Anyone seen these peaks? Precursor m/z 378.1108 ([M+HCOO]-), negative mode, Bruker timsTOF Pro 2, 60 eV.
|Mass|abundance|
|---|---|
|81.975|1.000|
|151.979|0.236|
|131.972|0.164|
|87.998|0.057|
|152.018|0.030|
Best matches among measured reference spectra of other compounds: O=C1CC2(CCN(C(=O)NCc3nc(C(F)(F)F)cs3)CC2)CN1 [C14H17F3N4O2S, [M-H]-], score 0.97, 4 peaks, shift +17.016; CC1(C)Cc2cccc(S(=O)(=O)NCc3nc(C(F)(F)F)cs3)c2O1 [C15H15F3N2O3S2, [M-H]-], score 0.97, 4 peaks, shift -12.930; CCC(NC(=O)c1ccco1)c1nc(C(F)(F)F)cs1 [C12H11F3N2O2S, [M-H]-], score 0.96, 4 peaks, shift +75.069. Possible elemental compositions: C14H18F3N3OS (+1.0 ppm), C10H17FN7O3P (+3.4 ppm), C12H26ClFNO2PS (+9.5 ppm); 70 CHNOPSFCl formulas within 10 ppm. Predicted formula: C14H18F3N3OS. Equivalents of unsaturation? 6. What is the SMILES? O=C(NCc1nc(C(F)(F)F)cs1)N1CCCC2CCCC21.
